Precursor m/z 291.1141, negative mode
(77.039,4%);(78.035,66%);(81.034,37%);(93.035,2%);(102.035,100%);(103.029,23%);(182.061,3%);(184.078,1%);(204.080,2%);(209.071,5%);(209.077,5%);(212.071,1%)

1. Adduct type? [M-H]-
2. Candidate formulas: C18H16N2O2 (+0.7 ppm), C11H16N8S (-1.7 ppm), C8H14F2N8O2 (+2.0 ppm), C16H21O3P (-5.0 ppm), C11H21N2O5P (+8.8 ppm); 31 CHNOPSFCl formulas within 10 ppm
3. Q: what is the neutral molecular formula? C18H16N2O2
4. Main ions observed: 102.035 C7H4N-, 81.034 C5H5O-, 78.035 C5H4N-
5. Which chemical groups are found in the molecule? amide, benzene ring, pyridine, furan
6. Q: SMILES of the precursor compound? c1ccncc1C(NC(=O)c1coc(C)c1)c1ccccc1
7. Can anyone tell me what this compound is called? 5-methyl-N-[phenyl(pyridin-3-yl)methyl]furan-3-carboxamide
8. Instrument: Bruker timsTOF Pro 2
9. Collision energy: 40 eV
10. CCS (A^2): 175.3
